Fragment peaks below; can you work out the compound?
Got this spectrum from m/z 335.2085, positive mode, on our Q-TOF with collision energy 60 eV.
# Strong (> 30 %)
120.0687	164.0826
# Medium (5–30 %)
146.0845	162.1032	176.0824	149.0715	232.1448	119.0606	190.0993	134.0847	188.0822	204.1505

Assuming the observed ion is [M+H]+, M is 335.2085 - 1.0073 = 334.2012 Da.
Mass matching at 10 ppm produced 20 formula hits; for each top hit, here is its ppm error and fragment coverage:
C17H26N4O3 +2.2 ppm, 100%
C15H23FN8 -5.2 ppm, 70%
C11H27N8O2P +5.3 ppm, 61%
C10H23FN10O2 +6.8 ppm, 61%
C22H26N2O -9.8 ppm, 61%
C15H23FN8 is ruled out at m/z 164.0826, a fragment that C17H26N4O3 explains as C8H10N3O+.
Chosen: C17H26N4O3. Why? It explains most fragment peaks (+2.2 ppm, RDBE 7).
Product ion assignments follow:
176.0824 C9H10N3O+, loss of C8H17NO2
164.0826 C8H10N3O+, loss of C9H17NO2
162.1032 C9H12N3+, loss of C8H15NO3
146.0845 C9H10N2+, loss of C8H17N2O3
120.0687 C7H8N2+, loss of C10H19N2O3
The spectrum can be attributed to (2S)-4-methyl-2-{[2-(4-methylpiperazin-1-yl)pyridin-4-yl]formamido}pentanoic acid, C17H26N4O3, C(=O)(O)C(CC(C)C)NC(=O)c1ccnc(N2CCN(C)CC2)c1.
